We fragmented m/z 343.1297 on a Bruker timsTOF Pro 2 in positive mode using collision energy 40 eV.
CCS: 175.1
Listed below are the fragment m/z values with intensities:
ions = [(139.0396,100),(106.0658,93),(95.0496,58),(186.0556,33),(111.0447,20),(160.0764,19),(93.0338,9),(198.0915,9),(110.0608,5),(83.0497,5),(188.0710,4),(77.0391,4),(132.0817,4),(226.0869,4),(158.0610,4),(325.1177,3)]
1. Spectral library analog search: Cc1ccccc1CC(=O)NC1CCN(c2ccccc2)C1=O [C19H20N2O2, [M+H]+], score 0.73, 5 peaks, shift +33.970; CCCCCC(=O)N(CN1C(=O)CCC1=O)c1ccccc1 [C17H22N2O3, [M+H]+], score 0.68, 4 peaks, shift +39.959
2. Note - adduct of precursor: [M+H]+
3. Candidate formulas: C18H18N2O5 (+2.5 ppm), C18H27ClS2 (-5.4 ppm), C17H19N4O2P (-6.3 ppm), C8H19ClF4N6O2 (+8.8 ppm), C22H18N2S (+9.8 ppm); 74 CHNOPSFCl formulas within 10 ppm
4. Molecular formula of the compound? C18H18N2O5
5. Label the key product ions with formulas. 139.0396 C7H7O3+; 106.0658 C7H8N+; 95.0496 C6H7O+
6. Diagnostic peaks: 77.0391 = phenyl
7. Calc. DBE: 11
8. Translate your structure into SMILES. Cc1cc(CNC(=O)C2CC(=O)N(c3ccccc3)C2)oc1C(=O)O
